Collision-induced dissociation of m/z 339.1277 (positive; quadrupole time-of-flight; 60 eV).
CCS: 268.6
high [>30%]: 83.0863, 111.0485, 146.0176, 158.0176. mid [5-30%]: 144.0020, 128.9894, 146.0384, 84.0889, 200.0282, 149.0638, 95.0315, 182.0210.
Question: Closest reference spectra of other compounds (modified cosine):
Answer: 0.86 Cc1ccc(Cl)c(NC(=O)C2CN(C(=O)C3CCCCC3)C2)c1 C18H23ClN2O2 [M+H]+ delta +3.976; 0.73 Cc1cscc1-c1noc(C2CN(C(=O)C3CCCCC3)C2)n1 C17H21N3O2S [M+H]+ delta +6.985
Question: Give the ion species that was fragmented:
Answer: [M+H]+
Question: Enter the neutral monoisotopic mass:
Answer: 338.1197
Question: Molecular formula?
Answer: C17H20ClFN2O2
Question: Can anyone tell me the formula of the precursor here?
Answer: C17H21ClFN2O2+
Question: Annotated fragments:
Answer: 158.0176 C7H6ClFN+, 146.0176 C6H6ClFN+, 144.0020 C6H4ClFN+, 111.0485 C6H6FN+, 83.0863 C6H11+
Question: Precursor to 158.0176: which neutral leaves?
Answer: C10H15NO2
Question: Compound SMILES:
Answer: O=C(Nc1cccc(F)c1Cl)C1CN(C(=O)C2CCCCC2)C1
